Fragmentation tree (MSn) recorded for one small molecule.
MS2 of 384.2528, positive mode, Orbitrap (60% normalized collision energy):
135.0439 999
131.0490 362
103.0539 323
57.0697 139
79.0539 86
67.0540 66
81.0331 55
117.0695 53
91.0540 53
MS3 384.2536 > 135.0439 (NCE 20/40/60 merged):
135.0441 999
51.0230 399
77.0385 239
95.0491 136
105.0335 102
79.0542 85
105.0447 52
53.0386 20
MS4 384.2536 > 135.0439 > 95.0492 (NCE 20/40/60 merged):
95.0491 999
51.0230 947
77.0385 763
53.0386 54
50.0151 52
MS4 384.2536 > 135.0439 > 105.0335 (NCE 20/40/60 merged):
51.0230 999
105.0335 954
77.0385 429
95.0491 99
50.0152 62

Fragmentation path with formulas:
C24H34NO3+ -(C16H27NO)-> C8H7O2+ -(C2O)-> C6H7O+
C24H34NO3+ -(C16H27NO)-> C8H7O2+ -(CH2O)-> C7H5O+
{"adduct": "[M+H]+", "formula": "C24H33NO3", "smiles": "CC(C)CNC(=O)C=CC=CCCCCCCC=Cc1ccc2c(c1)OCO2", "name": "guineensine", "main_family": "Piperaceae"}
